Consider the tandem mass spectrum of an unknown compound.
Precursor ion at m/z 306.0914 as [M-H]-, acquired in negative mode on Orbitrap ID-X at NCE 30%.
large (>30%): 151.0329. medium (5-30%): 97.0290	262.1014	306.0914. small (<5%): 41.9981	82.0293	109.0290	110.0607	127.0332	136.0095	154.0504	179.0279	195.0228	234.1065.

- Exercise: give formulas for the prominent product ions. 262.1014 C13H16N3OS-; 151.0329 C7H7N2S-; 109.0290 C6H5O2-; 97.0290 C5H5O2-
- Assign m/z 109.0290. C6H5O2-
- Composition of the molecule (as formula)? C14H17N3O3S
- Structure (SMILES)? Cc1nn(C)c2sc(C(=O)N3CCC(CC(=O)O)C3)cc12
